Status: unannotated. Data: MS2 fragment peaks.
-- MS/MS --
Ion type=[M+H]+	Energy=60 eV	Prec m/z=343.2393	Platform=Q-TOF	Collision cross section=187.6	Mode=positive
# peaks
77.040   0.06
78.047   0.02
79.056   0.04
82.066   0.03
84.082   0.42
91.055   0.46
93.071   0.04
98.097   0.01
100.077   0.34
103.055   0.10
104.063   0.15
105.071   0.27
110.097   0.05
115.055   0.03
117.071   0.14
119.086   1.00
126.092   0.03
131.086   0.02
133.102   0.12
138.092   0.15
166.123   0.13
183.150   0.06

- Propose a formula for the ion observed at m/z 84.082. C5H10N+
- Hallmark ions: 91.055 = benzyl/tropylium, 84.082 = tetrahydropyridinium (piperidine type)
- Molecular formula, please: C21H30N2O2
- How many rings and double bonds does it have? 8
- Enter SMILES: CCc1ccc(CCC(=O)N2CCC(N3CCCCC3=O)CC2)cc1
